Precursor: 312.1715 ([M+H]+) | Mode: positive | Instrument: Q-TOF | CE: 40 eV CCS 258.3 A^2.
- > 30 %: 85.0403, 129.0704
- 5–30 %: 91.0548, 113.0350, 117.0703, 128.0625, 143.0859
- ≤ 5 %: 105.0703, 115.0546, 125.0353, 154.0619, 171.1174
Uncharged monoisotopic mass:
311.1634
Formulas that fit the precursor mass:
C18H21N3O2 (+2.7 ppm), C12H23F2N3O4 (-4.6 ppm), C15H25ClF3N (+4.7 ppm); 25 CHNOPSFCl formulas within 10 ppm
Formula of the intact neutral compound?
C18H21N3O2
Main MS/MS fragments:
143.0859 C11H11+, 129.0704 C10H9+, 117.0703 C9H9+, 91.0548 C7H7+, 85.0403 C3H5N2O+
Diagnostic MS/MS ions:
91.0548 = benzyl/tropylium
Any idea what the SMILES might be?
Cc1nocc1NC(=O)N1CC2(CCCC2)C1c1ccccc1
